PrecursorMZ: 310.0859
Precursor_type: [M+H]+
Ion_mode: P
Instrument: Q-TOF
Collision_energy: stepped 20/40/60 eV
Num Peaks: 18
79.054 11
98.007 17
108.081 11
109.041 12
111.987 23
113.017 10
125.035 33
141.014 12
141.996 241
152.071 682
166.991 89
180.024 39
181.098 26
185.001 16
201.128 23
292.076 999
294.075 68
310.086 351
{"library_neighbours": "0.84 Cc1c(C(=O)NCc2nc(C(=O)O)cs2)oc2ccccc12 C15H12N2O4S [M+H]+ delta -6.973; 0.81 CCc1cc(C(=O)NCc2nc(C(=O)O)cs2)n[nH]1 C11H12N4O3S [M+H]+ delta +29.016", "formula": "C13H15N3O4S", "fragments": "292.076 C13H14N3O3S+; 180.024 C7H6N3OS+; 166.991 C6H3N2O2S+; 152.071 C8H10NO2+; 141.996 C5H4NO2S+; 125.035 C5H5N2O2+", "rdbe": "8", "smiles": "CC(C)(C)c1cc(C(=O)NCc2nc(C(=O)O)cs2)no1", "name": "2-{[(5-tert-butyl-1,2-oxazol-3-yl)formamido]methyl}-1,3-thiazole-4-carboxylic acid"}
